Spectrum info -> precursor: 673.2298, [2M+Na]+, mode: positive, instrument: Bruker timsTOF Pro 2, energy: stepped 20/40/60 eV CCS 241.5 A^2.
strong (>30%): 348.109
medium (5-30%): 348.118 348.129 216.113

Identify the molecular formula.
C13H19N5O3S
Which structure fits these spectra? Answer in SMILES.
CCn1cc(C2OCCCC2NS(=O)(=O)c2ncc[nH]2)cn1
Give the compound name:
rac-N-[(2R,3S)-2-(1-ethyl-1H-pyrazol-4-yl)oxan-3-yl]-1H-imidazole-2-sulfonamide
